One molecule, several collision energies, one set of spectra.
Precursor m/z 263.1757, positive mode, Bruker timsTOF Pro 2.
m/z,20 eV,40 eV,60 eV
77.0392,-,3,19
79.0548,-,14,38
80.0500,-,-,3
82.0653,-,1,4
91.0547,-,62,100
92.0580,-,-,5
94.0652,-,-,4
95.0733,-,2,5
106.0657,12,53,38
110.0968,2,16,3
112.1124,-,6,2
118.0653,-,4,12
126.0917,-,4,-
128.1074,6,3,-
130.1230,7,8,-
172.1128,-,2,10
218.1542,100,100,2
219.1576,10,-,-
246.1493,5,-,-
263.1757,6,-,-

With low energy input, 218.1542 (C14H20NO+) is the prominent product ion; with high energy input, 91.0547 (C7H7+) is.
1. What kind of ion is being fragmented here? [M+H]+
2. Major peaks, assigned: 218.1542 C14H20NO+; 172.1128 C12H14N+; 118.0653 C8H8N+; 110.0968 C7H12N+; 106.0657 C7H8N+; 91.0547 C7H7+; 79.0548 C6H7+; 77.0392 C6H5+
3. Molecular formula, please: C15H22N2O2
4. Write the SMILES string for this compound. c1cccc(C(N)C(=O)N2CCC(C(C)O)CC2)c1
